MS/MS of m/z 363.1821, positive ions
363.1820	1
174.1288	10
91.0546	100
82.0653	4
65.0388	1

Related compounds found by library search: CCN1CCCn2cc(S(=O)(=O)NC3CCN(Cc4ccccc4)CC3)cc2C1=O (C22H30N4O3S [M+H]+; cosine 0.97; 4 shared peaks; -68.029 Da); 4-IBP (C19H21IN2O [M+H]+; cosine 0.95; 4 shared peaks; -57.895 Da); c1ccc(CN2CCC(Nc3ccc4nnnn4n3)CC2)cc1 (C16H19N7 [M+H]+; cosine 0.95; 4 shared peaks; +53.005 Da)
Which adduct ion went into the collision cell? [M+H]+
Formula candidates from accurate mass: C14H22N10S (-0.4 ppm), C21H22N4O2 (+1.5 ppm), C15H29F3O4S (+2.6 ppm), C15H30ClF3N2S (-6.1 ppm), C17H28ClFN2O3 (-6.7 ppm); 68 CHNOPSFCl formulas within 10 ppm
Which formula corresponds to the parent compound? C21H22N4O2
What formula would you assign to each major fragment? 174.1288 C12H16N+, 91.0546 C7H7+, 82.0653 C5H8N+
For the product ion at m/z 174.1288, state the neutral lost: C9H7N3O2
Characteristic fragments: 91.0546 = benzyl/tropylium
List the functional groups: amide; tertiary amine; benzene ring; pyridine; piperidine
Resolved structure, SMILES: O=C(NC1CCN(Cc2ccccc2)CC1)c1cc(-c2cccnc2)on1
Which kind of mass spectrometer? Bruker timsTOF Pro 2
Energy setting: 40 eV
CCS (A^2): 193.5
